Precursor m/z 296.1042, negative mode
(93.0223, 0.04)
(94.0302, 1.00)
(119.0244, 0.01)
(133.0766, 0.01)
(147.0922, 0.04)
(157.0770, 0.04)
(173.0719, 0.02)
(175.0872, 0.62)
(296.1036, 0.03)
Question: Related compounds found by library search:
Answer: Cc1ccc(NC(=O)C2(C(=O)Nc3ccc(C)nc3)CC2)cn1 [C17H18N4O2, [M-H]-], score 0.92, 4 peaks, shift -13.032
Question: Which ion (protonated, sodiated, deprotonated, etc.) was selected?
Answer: [M-H]-
Question: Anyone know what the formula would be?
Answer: C16H15N3O3
Question: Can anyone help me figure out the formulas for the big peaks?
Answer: 175.0872 C10H11N2O-, 157.0770 C10H9N2-, 147.0922 C9H11N2-, 94.0302 C5H4NO-, 93.0223 C5H3NO-
Question: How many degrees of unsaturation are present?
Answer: 11
Question: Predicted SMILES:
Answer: O=C(Nc1cccc(N2CCCC2=O)c1)c1ccc(O)nc1
Question: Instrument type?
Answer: Bruker timsTOF Pro 2
Question: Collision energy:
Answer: 40 eV
Question: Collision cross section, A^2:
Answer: 179.4
